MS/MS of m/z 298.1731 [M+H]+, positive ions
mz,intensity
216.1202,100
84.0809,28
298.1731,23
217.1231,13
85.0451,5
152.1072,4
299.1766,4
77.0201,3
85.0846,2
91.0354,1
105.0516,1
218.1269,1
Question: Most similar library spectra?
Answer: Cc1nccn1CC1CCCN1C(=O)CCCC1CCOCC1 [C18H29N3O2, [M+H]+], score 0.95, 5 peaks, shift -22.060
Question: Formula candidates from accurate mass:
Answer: C15H21F2N3O (+1.9 ppm), C13H26F2NO2P (-3.7 ppm), C14H26ClF2NO (-4.3 ppm), C15H24FN3S (-5.6 ppm); 17 CHNOPSFCl formulas within 10 ppm
Question: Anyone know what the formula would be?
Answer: C15H21F2N3O
Question: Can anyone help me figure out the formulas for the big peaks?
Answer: 216.1202 C11H16F2NO+, 152.1072 C9H14NO+, 85.0451 C5H6F+, 84.0809 C5H10N+, 77.0201 C3H3F2+
Question: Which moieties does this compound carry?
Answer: amide, pyrrolidine, imidazole
Question: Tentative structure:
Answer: Cc1nccn1CC1CCCN1C(=O)CC1CC(F)(F)C1
Question: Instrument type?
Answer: Bruker timsTOF Pro 2
Question: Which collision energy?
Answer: stepped 20/40/60 eV
Question: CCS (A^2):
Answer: 167.2
